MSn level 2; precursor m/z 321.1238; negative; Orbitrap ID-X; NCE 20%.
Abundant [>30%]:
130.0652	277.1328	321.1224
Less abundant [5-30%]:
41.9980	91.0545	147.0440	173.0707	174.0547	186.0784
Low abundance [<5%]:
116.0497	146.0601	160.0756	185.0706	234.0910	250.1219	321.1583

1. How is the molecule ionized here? [M-H]-
2. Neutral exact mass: 322.1317
3. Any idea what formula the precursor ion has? C19H17N2O3-
4. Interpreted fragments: 277.1328 C18H17N2O-; 186.0784 C11H10N2O-; 173.0707 C10H9N2O-; 147.0440 C9H7O2-; 130.0652 C9H8N-
5. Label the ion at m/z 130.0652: C9H8N-
6. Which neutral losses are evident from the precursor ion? CO2 (carbon dioxide) to 277.1328
7. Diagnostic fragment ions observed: 41.9980 = cyanate
8. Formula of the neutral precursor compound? C19H18N2O3
9. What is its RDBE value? 12
10. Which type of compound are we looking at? Organic acids and derivatives / Carboxylic acids and derivatives
11. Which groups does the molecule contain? carboxylic acid, amide, benzene ring, indole
12. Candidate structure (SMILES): Cn1c(C(=O)NC(Cc2ccccc2)C(=O)O)cc2ccccc21
13. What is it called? EiM08-36801
